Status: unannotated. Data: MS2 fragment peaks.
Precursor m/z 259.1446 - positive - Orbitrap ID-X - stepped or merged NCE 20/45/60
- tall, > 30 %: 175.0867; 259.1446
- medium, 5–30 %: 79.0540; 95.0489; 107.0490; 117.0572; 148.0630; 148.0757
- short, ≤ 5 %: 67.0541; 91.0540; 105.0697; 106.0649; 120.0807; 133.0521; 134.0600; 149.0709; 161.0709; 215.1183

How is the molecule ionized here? [M+H]+
Elemental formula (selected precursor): C15H19N2O2+
Note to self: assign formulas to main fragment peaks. 175.0867 C10H11N2O+, 149.0709 C8H9N2O+, 148.0630 C8H8N2O+, 134.0600 C8H8NO+, 107.0490 C7H7O+, 95.0489 C6H7O+, 91.0540 C7H7+, 79.0540 C6H7+
Q: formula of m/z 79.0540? C6H7+
Which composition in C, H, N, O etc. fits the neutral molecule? C15H18N2O2
Unsaturation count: 8
Suggested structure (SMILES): Cc1cccc2nc(N3CCOCC4(CC4)C3)oc12
Any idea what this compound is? 8-(7-methyl-1,3-benzoxazol-2-yl)-5-oxa-8-azaspiro[2.6]nonane
